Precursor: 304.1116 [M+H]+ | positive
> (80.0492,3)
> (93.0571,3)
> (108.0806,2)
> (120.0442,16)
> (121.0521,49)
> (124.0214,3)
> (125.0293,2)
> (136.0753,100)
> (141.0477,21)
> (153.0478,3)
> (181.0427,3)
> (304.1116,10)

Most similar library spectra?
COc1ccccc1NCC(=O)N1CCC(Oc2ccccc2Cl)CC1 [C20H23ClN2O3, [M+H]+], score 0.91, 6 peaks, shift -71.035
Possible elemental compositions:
C9H16F3N3O5 (+0.4 ppm), C15H17N3O2S (+0.6 ppm), C10H18ClN7S (+3.4 ppm), C13H22NO3PS (-4.9 ppm); 22 CHNOPSFCl formulas within 5 ppm
Composition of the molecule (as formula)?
C15H17N3O2S
Product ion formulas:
141.0477 C6H9N2S+, 136.0753 C8H10NO+, 121.0521 C7H7NO+
SMILES:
COc1ccccc1NCC(=O)NN=Cc1sccc1C
Instrument:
Orbitrap ID-X
Which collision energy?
merged NCE 20/30/60
